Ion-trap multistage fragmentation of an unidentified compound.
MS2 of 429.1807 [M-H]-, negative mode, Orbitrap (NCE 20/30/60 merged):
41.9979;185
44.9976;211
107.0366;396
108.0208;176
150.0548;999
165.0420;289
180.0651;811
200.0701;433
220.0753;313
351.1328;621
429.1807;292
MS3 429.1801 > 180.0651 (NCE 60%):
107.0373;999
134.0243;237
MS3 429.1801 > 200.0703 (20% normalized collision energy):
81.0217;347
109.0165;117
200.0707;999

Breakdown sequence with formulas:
C26H25N2O4- -(C14H15NO2)-> C12H10NO2-
FORMULA	C26H26N2O4
SMILES	COc1ccc(OCC(=O)NCC(c2ccc(OC)cc2)c2c[nH]c3ccccc23)cc1
NAME	N-[2-(1H-indol-3-yl)-2-(4-methoxyphenyl)ethyl]-2-(4-methoxyphenoxy)acetamide
